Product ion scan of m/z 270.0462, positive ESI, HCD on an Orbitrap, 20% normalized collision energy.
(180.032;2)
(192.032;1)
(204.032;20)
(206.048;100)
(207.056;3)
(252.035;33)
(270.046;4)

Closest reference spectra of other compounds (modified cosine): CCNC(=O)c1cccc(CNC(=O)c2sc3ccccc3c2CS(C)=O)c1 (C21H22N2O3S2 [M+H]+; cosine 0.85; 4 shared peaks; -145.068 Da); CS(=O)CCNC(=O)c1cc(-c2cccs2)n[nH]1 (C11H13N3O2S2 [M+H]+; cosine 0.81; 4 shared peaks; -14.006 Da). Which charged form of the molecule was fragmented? [M+H]+. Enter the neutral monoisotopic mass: 269.0390. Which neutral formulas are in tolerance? C11H12ClN3OS (-0.1 ppm), C9H5F6N3 (+0.6 ppm), C10H14Cl2FNO2 (+1.3 ppm); 16 CHNOPSFCl formulas within 5 ppm. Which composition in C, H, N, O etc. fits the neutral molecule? C11H12ClN3OS. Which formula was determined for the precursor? C11H13ClN3OS+. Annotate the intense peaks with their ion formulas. 252.035 C11H11ClN3S+, 207.056 C10H10ClN3+, 206.048 C10H9ClN3+, 204.032 C10H7ClN3+. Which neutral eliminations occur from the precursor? H2O (water) to 252.035. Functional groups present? pyridine; aryl chloride. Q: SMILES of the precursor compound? c12ccc(NCC[S+](C)[O-])nc1ncc(Cl)c2.
